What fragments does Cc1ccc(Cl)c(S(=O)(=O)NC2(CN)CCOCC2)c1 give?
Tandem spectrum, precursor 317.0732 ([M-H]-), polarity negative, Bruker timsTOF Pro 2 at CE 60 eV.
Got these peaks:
**s [>30%]** 63.9620 / 77.9661 / 104.0516 / 140.0270 / 203.9904
**m [5-30%]** 133.0078 / 141.0110 / 158.0606
Ion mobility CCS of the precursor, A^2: 167.9
